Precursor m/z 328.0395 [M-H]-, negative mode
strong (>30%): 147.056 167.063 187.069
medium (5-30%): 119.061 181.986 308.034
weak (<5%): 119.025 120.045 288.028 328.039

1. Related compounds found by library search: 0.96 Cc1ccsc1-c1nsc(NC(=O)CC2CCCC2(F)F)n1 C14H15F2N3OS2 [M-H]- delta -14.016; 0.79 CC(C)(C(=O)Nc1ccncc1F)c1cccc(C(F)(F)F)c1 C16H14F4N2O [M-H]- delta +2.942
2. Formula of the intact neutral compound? C13H13F2N3OS2
3. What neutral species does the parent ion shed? FH (hydrogen fluoride) to 308.034
4. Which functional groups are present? amide; thiophene
5. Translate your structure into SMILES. n1sc(NC(=O)CC2CCCC2(F)F)nc1-c1ccsc1
6. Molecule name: 2-(2,2-difluorocyclopentyl)-N-[3-(thiophen-3-yl)-1,2,4-thiadiazol-5-yl]acetamide
7. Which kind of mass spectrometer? Bruker timsTOF Pro 2
8. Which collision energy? 40 eV
9. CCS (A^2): 175.2
